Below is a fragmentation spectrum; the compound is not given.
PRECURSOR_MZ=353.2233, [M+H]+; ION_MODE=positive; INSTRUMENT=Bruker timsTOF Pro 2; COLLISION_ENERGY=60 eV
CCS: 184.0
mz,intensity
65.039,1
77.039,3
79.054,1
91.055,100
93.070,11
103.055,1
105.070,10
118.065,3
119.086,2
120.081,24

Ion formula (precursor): C22H29N2O2+. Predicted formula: C22H28N2O2. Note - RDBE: 10. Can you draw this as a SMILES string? CCC(C(=O)NCc1ccccc1CN1CCOCC1)c1ccccc1.
